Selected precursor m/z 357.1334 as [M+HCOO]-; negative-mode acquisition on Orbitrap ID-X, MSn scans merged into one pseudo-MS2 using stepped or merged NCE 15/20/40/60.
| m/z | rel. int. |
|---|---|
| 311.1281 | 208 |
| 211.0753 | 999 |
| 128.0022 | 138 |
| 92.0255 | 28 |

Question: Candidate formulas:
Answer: C14H21ClN4O2 (-0.3 ppm), C9H18F2N6O4 (-1.8 ppm), C10H19F3N6S (+2.6 ppm), C10H22FN4O4P (-3.4 ppm), C17H19F3O2 (+4.7 ppm); 19 CHNOPSFCl formulas within 5 ppm
Question: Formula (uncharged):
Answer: C14H21ClN4O2
Question: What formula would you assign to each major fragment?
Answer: 311.1281 C14H20ClN4O2-, 211.0753 C9H12ClN4-, 128.0022 C4H3ClN3-
Question: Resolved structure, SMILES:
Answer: CC(C)(C)OC(=O)N1CCC(Nc2cc(Cl)ncn2)CC1
